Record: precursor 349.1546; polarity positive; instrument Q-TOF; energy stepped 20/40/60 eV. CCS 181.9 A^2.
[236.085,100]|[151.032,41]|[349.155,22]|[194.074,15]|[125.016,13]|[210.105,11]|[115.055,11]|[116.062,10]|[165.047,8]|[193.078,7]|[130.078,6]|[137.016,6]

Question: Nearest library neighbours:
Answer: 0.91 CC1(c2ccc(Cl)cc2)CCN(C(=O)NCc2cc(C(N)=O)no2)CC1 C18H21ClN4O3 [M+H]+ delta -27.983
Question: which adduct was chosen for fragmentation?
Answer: [M+H]+
Question: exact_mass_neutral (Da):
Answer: 348.1465
Question: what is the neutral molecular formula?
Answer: C16H21ClN6O
Question: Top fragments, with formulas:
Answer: 236.085 C13H15ClNO+, 194.074 C11H13ClN+, 151.032 C9H8Cl+
Question: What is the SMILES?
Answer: Cn1nnc(CNC(=O)N2CCC(C)(c3ccc(Cl)cc3)CC2)n1
